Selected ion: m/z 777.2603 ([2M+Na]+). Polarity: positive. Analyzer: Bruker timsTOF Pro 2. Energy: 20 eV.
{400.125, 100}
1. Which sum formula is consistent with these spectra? C19H18F3N3O2
